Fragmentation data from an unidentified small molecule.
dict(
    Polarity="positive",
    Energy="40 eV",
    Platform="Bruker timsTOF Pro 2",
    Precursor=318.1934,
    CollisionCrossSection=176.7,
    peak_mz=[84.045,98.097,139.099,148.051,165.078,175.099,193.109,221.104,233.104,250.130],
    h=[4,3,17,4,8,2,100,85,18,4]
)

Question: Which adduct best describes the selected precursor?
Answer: [M+H]+
Question: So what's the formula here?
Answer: C16H23N5O2
Question: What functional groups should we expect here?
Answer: amide, lactam, pyrimidine
Question: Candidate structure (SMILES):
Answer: C1CCC(N2CC(C(=O)Nc3cncnc3N(C)C)CC2=O)C1
